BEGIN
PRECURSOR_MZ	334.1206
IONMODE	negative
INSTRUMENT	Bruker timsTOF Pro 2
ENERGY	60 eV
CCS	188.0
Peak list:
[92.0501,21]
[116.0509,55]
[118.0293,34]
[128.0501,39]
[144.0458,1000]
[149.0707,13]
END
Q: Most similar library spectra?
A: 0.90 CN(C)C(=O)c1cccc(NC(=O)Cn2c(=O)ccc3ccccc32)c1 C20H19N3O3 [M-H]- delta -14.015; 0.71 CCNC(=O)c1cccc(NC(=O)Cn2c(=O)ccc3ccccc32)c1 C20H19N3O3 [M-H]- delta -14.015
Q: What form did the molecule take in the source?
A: [M-H]-
Q: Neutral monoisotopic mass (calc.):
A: 335.1270
Q: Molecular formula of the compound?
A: C19H17N3O3
Q: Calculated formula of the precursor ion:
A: C19H16N3O3-
Q: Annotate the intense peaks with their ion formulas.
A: 144.0458 C9H6NO-; 128.0501 C9H6N-; 118.0293 C7H4NO-; 116.0509 C8H6N-
Q: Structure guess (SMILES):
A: CNC(=O)c1cccc(NC(=O)Cn2ccc3ccccc3c2=O)c1
